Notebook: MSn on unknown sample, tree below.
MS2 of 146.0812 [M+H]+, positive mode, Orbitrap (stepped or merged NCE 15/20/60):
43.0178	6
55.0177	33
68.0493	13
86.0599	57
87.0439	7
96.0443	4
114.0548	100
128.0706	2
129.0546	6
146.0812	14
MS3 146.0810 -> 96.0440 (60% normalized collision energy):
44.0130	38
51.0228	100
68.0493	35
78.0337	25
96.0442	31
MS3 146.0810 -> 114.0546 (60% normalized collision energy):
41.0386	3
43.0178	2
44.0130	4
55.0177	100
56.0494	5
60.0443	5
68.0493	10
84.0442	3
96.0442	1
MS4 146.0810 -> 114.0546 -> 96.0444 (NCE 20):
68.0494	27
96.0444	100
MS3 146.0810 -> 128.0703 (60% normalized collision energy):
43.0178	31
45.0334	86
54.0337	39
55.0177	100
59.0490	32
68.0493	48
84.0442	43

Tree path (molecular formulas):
C6H12NO3+ -(CH6O2)-> C5H6NO+
C6H12NO3+ -(CH4O)-> C5H8NO2+ -(H2O)-> C5H6NO+
C6H12NO3+ -(H2O)-> C6H10NO2+
formula: C6H11NO3
class: Organic acids and derivatives > Carboxylic acids and derivatives > Amino acids, peptides, and analogues
smiles: COC(=O)CCC(=O)CN
name: Methyl aminolevulinate
